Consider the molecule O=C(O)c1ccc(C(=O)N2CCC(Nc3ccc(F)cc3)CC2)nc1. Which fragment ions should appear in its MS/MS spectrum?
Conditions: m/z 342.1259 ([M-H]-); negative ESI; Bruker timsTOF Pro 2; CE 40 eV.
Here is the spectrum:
76.0193: 6 | 90.0348: 2 | 110.0415: 62 | 121.0408: 42 | 134.0407: 10 | 136.0567: 100 | 162.0721: 8 | 164.0873: 23 | 191.0990: 7 | 193.1150: 53 | 270.1412: 3 | 298.1379: 84
CCS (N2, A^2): 195.9
